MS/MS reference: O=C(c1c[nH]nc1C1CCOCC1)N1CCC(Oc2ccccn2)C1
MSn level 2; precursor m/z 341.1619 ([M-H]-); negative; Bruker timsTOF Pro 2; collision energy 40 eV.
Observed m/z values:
strong (>30%): 246.125 94.030
medium (5-30%): 216.115 341.161
weak (<5%): 228.115 133.040 151.088 135.056 121.077 244.110 150.042 122.048
